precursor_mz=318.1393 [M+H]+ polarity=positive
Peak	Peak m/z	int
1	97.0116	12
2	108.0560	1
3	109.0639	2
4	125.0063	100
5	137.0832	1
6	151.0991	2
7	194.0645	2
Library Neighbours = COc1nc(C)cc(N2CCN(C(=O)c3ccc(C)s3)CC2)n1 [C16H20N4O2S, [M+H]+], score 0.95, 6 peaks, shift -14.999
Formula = C15H19N5OS
Fragments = 125.0063 C6H5OS+, 97.0116 C5H5S+
Smiles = Cc1cc(N2CCN(C(=O)c3ccc(C)s3)CC2)nc(N)n1
Instrument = Bruker timsTOF Pro 2
Collision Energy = 60 eV
Ccs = 179.6
